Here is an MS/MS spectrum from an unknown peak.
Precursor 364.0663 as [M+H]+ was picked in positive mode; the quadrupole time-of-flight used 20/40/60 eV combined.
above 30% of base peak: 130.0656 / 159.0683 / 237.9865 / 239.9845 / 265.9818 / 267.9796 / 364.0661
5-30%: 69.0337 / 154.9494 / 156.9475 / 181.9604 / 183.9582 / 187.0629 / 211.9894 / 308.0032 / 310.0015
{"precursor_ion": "C16H19BrN3O2+", "fragments": "308.0032 C12H11BrN3O2+, 237.9865 C10H9BrNO+, 181.9604 C7H5BrN+, 159.0683 C10H9NO+, 154.9494 C6H4Br+, 130.0656 C9H8N+, 69.0337 C4H5O+", "neutral_losses": "C4H8 (butene) to 308.0032", "formula": "C16H18BrN3O2", "rdbe": "9", "smiles": "CC(C)(C)c1noc(C2CCN(c3ccccc3Br)C2=O)n1", "name": "1-(2-bromophenyl)-3-(3-tert-butyl-1,2,4-oxadiazol-5-yl)pyrrolidin-2-one"}
